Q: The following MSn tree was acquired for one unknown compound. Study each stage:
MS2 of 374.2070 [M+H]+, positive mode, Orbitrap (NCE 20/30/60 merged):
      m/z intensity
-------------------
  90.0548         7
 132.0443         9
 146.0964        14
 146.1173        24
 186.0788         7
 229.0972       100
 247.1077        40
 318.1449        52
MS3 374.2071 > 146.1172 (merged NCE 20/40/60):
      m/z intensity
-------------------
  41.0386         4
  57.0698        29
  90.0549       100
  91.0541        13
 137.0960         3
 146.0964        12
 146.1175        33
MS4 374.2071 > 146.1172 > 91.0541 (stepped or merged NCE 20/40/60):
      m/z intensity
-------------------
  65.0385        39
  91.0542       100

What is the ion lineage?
C20H28N3O4+ -(C13H12N2O2)-> C7H16NO2+ -(H9NO2)-> C7H7+
What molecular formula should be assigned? C20H27N3O4. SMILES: CCC(C)N(CC(=O)OC)C(=O)c1nn(-c2ccc(C(C)C)cc2)cc1O.
